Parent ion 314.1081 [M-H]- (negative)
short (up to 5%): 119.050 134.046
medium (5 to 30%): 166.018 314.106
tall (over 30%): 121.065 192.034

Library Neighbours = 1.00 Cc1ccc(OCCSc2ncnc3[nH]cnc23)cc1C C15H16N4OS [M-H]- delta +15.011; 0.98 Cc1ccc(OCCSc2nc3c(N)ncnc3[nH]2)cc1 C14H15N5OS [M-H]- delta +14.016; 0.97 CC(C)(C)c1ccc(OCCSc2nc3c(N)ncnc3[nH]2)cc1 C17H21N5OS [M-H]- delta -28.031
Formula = C15H17N5OS
Fragments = 192.034 C7H6N5S-; 121.065 C8H9O-
Smiles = Cc1ccc(OCCSc2nc3ncnc(N)c3[nH]2)cc1C
Instrument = Orbitrap ID-X
Collision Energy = NCE 20/30/60 merged
